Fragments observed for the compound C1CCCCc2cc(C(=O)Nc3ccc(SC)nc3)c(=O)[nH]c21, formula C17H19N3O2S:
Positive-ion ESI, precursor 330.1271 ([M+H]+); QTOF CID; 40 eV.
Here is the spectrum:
- Big peaks (>30%): 141.0486 [C6H9N2S+]; 190.0869 [C11H12NO2+]
- Mid-size peaks (5-30%): 126.0249 [C5H6N2S+]; 142.0469
- Small peaks (<5%): 282.1239 [C16H16N3O2+]; 312.1169 [C17H18N3OS+]; 330.1273 [C17H20N3O2S+]
CCS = 183.4
